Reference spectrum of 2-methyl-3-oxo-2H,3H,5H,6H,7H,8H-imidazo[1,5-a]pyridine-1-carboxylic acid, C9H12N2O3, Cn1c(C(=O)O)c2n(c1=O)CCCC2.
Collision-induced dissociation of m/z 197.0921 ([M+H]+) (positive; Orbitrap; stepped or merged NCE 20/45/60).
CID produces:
42.0337 | 7; 68.0129 | 3; 76.9982 | 2; 86.0034 | 7; 94.0651 | 4; 99.0552 | 3 C4H7N2O+; 106.9999 | 3 C5HNO2+; 109.0396 | 13 C5H5N2O+; 127.0502 | 3 C5H7N2O2+; 151.0867 | 3 C8H11N2O+; 153.1024 | 3 C8H13N2O+; 155.0452 | 27 C6H7N2O3+; 197.0923 | 100 C9H13N2O3+
